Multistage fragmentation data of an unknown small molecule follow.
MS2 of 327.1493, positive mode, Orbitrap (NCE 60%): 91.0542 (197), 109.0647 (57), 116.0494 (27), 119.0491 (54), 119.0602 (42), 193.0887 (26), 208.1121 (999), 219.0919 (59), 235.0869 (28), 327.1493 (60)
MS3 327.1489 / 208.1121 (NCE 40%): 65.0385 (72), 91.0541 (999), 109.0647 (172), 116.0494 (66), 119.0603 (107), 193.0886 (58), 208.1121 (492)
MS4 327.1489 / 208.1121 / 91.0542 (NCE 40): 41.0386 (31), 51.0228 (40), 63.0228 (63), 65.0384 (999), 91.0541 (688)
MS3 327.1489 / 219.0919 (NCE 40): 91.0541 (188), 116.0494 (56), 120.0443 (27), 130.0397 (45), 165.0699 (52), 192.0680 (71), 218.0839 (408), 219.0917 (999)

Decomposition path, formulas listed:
C22H19N2O+, minus C7H8O gives C15H11N2+
Q: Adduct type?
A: [M+H]+
Q: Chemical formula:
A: C22H18N2O
Q: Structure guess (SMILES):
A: Cc1cccc(-n2c(-c3ccccc3C)nc3ccccc3c2=O)c1
